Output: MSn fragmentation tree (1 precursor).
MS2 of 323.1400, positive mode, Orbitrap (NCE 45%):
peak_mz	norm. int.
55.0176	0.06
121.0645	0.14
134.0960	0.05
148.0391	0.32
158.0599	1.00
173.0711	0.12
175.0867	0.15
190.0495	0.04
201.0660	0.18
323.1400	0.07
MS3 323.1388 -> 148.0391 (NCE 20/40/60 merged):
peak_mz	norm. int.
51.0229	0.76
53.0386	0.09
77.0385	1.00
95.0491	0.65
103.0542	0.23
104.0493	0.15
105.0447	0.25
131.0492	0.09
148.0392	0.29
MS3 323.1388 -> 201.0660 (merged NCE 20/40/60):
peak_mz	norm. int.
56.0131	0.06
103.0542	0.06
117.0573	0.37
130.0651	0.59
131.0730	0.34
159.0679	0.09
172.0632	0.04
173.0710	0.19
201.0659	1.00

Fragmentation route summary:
C19H19N2O3+ -(C11H13NO)-> C8H6NO2+
C19H19N2O3+ -(C8H10O)-> C11H9N2O2+
Q: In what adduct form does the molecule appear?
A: [M+H]+
Q: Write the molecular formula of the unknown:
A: C19H18N2O3
Q: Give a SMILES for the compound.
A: c1cc(-c2ccco2)ncc1CNC(=O)Cc1ccccc1OC
